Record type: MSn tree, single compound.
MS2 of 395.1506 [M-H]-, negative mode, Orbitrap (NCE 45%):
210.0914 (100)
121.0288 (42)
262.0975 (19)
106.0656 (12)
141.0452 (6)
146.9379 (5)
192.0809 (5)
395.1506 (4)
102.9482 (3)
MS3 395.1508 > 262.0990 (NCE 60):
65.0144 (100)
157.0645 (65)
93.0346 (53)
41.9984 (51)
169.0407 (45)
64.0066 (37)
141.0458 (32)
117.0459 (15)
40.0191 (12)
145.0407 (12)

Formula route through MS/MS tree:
C24H19N4O2- -(C8H7NO)-> C16H12N3O-
Q: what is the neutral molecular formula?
C24H20N4O2
SMILES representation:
Cc1ccccc1NC(=O)c1cnn(-c2ccccc2)c1NC(=O)c1ccccc1
